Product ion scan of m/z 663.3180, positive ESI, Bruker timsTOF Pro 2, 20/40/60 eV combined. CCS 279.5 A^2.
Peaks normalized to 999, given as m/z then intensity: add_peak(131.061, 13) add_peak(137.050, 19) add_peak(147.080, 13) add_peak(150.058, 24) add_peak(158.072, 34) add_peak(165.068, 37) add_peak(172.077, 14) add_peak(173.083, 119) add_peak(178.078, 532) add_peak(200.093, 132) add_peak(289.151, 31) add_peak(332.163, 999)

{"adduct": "[2M+H]+", "formula": "C15H18FN7O", "smiles": "Cc1nnnn1-c1cc(NCc2noc(C(C)(C)C)n2)ccc1F"}
